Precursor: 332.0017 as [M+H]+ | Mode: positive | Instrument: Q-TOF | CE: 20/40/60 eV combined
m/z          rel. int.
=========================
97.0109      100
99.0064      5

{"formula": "C12H11Cl2N3O2S", "fragments": "97.0109 C5H5S+", "groups": "amide; thiophene; aryl chloride", "smiles": "CN(Cc1cccs1)C(=O)Cn1ncc(Cl)c(Cl)c1=O"}
